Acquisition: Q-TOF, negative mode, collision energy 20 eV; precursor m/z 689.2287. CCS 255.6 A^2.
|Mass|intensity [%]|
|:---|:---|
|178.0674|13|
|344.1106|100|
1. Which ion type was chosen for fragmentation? [2M-H]-
2. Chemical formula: C19H17F2NO3
3. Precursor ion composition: C38H33F4N2O6-
4. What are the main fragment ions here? 344.1106 C19H16F2NO3-, 178.0674 C10H9FNO-
5. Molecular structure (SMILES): O=C(O)C(CNC(=O)C1CCc2cc(F)ccc21)c1ccc(F)cc1
6. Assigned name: 3-[(5-fluoro-2,3-dihydro-1H-inden-1-yl)formamido]-2-(4-fluorophenyl)propanoic acid
